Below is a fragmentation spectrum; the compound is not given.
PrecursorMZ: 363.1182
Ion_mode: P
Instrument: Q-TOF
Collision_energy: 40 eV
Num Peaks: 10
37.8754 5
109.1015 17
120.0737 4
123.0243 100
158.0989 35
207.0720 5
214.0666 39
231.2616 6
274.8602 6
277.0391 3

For [M+H]+ the neutral molecule weighs 363.1182 - 1.0073 = 362.1109.
Taking C18H19FN2O3S from the 117 candidates at 10 ppm (+2.4 ppm error, RDBE 10).
Working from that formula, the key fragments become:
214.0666 C13H9FNO+, loss of C5H11NO2S
123.0243 C7H4FO+, loss of C11H16N2O2S
Suggested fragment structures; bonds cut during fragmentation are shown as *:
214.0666 *c1ccc(NC(=O)c2ccccc2F)cc1
123.0243 *C(=O)c1ccccc1F
In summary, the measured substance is O=C(Nc1ccc(S(=O)(=O)NC2CCCC2)cc1)c1ccccc1F, of composition C18H19FN2O3S.
